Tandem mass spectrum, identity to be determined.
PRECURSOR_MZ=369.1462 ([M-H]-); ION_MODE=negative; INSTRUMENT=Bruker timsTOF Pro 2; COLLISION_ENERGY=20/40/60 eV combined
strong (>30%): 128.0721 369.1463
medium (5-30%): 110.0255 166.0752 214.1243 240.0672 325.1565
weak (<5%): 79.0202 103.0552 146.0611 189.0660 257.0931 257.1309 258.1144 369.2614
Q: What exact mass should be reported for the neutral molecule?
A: 370.1529
Q: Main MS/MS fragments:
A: 240.0672 C14H10NO3-; 214.1243 C14H16NO-; 128.0721 C6H10NO2-
Q: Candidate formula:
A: C20H22N2O5
Q: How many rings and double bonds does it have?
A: 11
Q: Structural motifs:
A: carboxylic acid, amide, benzene ring, piperidine, furan
Q: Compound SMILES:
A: OC(=O)C1CCCN(C(=O)C(Cc2ccccc2)NC(=O)c2ccco2)C1
